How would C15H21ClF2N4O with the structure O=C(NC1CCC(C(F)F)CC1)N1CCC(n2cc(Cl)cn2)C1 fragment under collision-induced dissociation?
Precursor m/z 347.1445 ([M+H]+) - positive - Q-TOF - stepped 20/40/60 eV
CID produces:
          mz            I
=========================
    347.1451         0.47
    198.0439         0.31
    172.0647         1.00
    155.0379         0.09
    115.0064         0.02
    113.0773         0.02
    103.0068         0.03
     70.0668         0.06
Ion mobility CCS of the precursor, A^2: 181.6
